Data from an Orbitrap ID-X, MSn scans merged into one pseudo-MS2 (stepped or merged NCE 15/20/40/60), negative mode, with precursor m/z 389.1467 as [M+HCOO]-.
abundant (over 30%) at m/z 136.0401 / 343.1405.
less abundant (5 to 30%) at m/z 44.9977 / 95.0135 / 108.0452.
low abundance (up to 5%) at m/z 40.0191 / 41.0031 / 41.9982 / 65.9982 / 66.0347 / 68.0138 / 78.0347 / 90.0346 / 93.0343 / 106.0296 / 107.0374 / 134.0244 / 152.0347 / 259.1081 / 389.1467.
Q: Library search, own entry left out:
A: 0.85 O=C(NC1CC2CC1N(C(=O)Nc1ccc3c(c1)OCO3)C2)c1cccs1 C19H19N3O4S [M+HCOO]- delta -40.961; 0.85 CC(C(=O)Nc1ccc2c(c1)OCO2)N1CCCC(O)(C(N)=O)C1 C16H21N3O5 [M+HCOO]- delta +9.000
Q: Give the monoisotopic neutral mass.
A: 344.1485
Q: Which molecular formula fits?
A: C17H20N4O4
Q: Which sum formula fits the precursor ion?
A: C18H21N4O6-
Q: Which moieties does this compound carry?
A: urea, benzene ring
Q: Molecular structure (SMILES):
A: Cc1noc(C2(NC(=O)Nc3ccc4c(c3)OCO4)CCCCC2)n1
